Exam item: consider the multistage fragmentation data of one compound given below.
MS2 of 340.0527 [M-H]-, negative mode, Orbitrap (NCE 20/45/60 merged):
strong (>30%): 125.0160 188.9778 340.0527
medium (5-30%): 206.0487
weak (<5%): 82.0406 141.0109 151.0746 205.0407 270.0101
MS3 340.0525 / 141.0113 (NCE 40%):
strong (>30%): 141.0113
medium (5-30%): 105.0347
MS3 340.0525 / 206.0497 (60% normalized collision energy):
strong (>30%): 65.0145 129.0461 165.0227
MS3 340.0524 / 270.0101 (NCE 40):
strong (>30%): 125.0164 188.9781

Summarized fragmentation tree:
C14H15ClN3O3S-, minus C4H6O gives C10H9ClN3O2S-
1. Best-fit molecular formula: C14H16ClN3O3S
2. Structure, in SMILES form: c1(Cl)ccc(S(=O)(=O)Nc2ccnn2C2CCOC2)cc1C
